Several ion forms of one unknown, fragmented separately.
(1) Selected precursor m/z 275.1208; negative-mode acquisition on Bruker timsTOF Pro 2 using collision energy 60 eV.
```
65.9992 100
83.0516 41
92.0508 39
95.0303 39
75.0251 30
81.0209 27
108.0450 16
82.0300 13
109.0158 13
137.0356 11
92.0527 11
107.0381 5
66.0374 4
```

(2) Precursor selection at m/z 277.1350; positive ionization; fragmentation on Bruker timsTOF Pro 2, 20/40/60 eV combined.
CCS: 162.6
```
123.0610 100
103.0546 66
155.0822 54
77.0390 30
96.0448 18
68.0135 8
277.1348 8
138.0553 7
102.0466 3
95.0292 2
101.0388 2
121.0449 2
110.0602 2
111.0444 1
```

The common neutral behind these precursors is 276.1281 from 275.1208 as [M-H]-, 276.1277 from 277.1350 as [M+H]+.
formula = C15H17FN2O2
fragments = from the [M+H]+ precursor, 155.0822 C7H11N2O2+, 123.0610 C8H8F+, 103.0546 C8H7+, 96.0448 C5H6NO+, 77.0390 C6H5+
smiles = CCc1noc(C)c1C(=O)NC(C)c1cccc(F)c1
name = 3-ethyl-N-[1-(3-fluorophenyl)ethyl]-5-methyl-1,2-oxazole-4-carboxamide
